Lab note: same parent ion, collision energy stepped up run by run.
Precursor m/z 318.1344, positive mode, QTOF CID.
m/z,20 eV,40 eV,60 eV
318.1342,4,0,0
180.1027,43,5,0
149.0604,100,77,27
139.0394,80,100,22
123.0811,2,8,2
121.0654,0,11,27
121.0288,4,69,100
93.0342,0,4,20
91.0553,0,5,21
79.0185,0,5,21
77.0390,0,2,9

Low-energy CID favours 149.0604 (C9H9O2+), whereas high-energy CID favours 121.0288 (C7H5O2+).
ADDUCT: [M+H]+
FRAGMENTS: 180.1027 C10H14NO2+, 149.0604 C9H9O2+, 139.0394 C7H7O3+, 121.0654 C8H9O+, 121.0288 C7H5O2+, 93.0342 C6H5O+, 91.0553 C7H7+, 79.0185 C5H3O+
FORMULA: C17H19NO5
SMILES: c1c(CN(C)C(=O)c2ccc(OC)cc2C)oc(C)c1C(=O)O
